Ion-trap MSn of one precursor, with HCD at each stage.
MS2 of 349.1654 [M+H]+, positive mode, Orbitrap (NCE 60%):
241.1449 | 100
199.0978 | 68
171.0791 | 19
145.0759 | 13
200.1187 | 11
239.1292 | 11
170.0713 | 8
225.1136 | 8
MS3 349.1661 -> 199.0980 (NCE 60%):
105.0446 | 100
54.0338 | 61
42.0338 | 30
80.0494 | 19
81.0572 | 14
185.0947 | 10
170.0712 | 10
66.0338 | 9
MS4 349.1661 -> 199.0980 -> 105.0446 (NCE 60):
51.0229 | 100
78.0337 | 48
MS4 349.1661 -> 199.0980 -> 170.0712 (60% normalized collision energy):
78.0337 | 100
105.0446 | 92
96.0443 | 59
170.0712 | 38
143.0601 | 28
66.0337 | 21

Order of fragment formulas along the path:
C20H21N4O2+ -(C9H10O2)-> C11H11N4+ -(C5H6N2)-> C6H5N2+
C20H21N4O2+ -(C9H10O2)-> C11H11N4+ -(CH3N)-> C10H8N3+
FORMULA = C20H20N4O2
SMILES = Cc1cc(N(C)CC2COc3ccccc3O2)nc(-c2cccnc2)n1
